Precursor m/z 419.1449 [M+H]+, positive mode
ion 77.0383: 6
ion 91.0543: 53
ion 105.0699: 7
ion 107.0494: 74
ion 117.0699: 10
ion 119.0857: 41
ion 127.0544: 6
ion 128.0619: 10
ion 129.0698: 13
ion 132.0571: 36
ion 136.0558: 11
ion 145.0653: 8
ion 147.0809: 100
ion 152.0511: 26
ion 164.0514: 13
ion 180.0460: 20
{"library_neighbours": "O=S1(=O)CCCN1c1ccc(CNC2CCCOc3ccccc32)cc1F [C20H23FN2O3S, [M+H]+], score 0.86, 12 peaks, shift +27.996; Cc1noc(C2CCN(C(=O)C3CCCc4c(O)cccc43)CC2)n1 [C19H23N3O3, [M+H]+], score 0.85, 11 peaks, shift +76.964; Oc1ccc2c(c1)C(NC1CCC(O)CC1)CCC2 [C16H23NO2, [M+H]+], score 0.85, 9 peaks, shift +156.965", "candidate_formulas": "C21H23FN2O4S (+3.3 ppm), C22H16F2N6O (+5.4 ppm), C21H20F2N2O5 (+8.6 ppm); 201 CHNOPSFCl formulas within 10 ppm", "formula": "C21H23FN2O4S", "precursor_ion": "C21H24FN2O4S+", "fragments": "164.0514 C9H7FNO+; 152.0511 C8H7FNO+; 147.0809 C10H11O+; 132.0571 C9H8O+; 129.0698 C10H9+; 119.0857 C9H11+; 107.0494 C7H7O+; 91.0543 C7H7+", "smiles": "CCOc1ccc(C2CCCN2S(=O)(=O)c2cc3c(cc2F)NC(=O)CC3)cc1", "instrument": "Bruker timsTOF Pro 2", "collision_energy": "60 eV", "ccs": "188.8"}
